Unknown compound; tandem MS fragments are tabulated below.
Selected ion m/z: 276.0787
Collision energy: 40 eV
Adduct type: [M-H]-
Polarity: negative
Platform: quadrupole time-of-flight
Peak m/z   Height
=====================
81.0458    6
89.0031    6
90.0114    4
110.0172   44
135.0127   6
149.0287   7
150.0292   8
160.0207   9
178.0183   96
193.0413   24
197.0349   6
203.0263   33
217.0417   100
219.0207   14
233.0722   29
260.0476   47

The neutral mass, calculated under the [M-H]- assumption, is 276.0787 + 1.0073 = 277.0860 Da.
Formula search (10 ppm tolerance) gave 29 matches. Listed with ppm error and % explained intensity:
C13H12FN3O3 -1.1 ppm, 100%
C8H13ClFN7O +2.0 ppm, 100%
C7H13FN7O2P +2.7 ppm, 100%
C16H11N3O2 +3.1 ppm, 100%
C8H15N5O4S +5.4 ppm, 100%
Tied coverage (C13H12FN3O3 / C16H11N3O2). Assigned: C13H12FN3O3 | -1.1 ppm | RDBE 9
Identify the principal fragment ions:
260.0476 C12H7FN3O3-, loss of CH4
217.0417 C11H6FN2O2-, loss of C2H5NO
150.0292 C6H4N3O2-, loss of C7H7FO
149.0287 C8H4FNO-, loss of C5H7N2O2
135.0127 C7H2FNO-, loss of C6H9N2O2
89.0031 C6HO-, loss of C7H10FN3O2
81.0458 C4H5N2-, loss of C9H6FNO3
Substructures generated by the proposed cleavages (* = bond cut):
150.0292 *C(=O)Nc1cc(C)[nH]c(=O)n1
135.0127 *NC(=O)c1ccc(F)c(*)c1
Best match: COc1cc(C(=O)Nc2cc(C)[nH]c(=O)n2)ccc1F [C13H12FN3O3]
